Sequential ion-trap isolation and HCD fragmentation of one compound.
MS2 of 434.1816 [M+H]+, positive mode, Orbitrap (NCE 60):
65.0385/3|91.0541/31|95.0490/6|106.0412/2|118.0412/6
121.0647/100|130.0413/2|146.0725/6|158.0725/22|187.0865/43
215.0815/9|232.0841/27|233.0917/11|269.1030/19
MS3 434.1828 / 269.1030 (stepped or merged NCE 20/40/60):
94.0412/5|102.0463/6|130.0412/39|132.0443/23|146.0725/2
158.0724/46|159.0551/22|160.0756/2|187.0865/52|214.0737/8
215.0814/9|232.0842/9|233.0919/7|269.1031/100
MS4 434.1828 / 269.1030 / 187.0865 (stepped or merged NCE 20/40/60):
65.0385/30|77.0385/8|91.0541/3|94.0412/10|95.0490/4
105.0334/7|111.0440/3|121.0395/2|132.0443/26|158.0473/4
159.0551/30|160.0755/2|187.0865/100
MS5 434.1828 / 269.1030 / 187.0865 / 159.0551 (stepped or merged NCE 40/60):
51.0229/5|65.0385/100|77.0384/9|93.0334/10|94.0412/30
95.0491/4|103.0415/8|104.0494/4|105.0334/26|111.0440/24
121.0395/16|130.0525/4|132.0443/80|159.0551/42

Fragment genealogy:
C23H24N5O4+, minus C9H11NO2 gives C14H13N4O2+
{"formula": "C23H23N5O4", "smiles": "CCOc1ccc(-c2cc3c(=O)n(CC(=O)NCc4cccc(OC)c4)ncn3n2)cc1"}
